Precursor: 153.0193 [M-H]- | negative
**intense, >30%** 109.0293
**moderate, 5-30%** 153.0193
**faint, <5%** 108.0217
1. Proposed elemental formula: C7H6O4
2. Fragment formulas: 109.0293 C6H5O2-, 108.0217 C6H4O2-
3. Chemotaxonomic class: Benzene and substituted derivatives / Benzoic acids and derivatives
4. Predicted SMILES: O=C(O)c1cccc(O)c1O
5. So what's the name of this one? 2,3-Dihydroxybenzoic acid
6. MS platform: Orbitrap ID-X
7. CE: NCE 30%
